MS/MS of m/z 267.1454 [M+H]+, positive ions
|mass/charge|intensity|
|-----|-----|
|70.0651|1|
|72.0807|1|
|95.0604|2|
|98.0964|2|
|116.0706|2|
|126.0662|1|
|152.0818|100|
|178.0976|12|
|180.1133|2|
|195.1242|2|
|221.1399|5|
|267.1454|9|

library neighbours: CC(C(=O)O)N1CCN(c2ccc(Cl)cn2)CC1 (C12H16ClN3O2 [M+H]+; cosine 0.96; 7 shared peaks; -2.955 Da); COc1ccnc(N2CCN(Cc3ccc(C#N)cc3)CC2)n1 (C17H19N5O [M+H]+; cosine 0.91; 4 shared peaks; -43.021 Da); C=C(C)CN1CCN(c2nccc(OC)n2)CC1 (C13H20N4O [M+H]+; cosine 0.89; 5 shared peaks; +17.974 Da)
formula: C12H18N4O3
fragments: 221.1399 C11H17N4O+, 178.0976 C9H12N3O+, 152.0818 C7H10N3O+
groups: carboxylic acid; methoxy; tertiary amine; piperazine; pyrimidine
smiles: COc1ccnc(N2CCN(C(C)C(=O)O)CC2)n1
instrument: Orbitrap ID-X
collision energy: NCE 30%
